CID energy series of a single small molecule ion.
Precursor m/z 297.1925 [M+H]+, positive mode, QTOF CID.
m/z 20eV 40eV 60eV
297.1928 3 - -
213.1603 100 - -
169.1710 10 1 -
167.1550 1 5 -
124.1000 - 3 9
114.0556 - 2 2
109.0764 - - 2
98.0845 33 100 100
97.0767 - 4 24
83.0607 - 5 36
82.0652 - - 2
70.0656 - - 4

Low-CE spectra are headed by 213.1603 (C11H21N2O2+); high-CE spectra are headed by 98.0845 (C5H10N2+).
1. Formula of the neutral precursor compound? C14H24N4O3
2. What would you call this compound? 4-methyl-2-[4-methyl-3-(3-methyl-1,2,4-oxadiazol-5-yl)piperazin-1-yl]pentanoic acid
3. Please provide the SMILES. Cc1noc(C2CN(C(CC(C)C)C(=O)O)CCN2C)n1
